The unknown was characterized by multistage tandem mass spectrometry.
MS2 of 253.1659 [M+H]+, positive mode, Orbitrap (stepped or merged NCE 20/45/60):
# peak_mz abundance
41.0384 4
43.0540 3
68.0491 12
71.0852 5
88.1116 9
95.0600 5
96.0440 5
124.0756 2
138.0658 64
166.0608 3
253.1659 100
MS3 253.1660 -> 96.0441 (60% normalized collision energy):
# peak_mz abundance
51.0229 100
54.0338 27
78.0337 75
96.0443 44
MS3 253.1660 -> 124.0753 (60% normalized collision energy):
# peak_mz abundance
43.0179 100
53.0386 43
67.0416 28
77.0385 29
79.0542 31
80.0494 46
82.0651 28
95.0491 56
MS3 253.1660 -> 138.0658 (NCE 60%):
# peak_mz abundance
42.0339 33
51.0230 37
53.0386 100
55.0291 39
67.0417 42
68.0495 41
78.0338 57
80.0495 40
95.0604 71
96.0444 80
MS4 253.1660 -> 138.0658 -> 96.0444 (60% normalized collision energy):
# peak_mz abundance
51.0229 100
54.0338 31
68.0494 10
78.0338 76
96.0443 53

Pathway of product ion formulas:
C12H21N4O2+ -(C7H15N3O)-> C5H6NO+
C12H21N4O2+ -(C5H11N3O)-> C7H10NO+
C12H21N4O2+ -(C6H13NO)-> C6H8N3O+ -(CH2N2)-> C5H6NO+
formula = C12H20N4O2
smiles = CC(C)CCNC(=O)C1CCn2c(n[nH]c2=O)C1
